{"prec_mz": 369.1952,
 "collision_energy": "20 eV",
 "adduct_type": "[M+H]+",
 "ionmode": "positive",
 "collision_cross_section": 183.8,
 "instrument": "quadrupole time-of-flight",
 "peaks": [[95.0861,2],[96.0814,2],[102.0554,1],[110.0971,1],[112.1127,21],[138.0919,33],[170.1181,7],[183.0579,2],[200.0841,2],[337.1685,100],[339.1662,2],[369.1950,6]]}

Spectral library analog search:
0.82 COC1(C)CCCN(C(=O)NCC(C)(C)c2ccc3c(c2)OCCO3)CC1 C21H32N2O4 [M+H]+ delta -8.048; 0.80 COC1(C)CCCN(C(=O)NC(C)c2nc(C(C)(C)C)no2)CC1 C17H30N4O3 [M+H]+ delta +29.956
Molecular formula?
C19H29ClN2O3
Parent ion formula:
C19H30ClN2O3+
Fragmentation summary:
337.1685 C18H26ClN2O2+, 170.1181 C9H16NO2+, 138.0919 C8H12NO+, 112.1127 C7H14N+
Structure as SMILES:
COC1(C)CCCN(C(=O)NCCc2cc(Cl)ccc2OCC)CC1
